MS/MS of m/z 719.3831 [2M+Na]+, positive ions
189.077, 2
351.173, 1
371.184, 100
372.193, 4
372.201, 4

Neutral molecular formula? C18H25FN4O2
Which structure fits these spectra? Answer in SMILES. C(=O)(CCc1ccoc1)N(C)CC1CC(F)CN1Cc1ccnn1C
Instrument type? Bruker timsTOF Pro 2
Energy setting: 40 eV
Collision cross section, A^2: 257.7
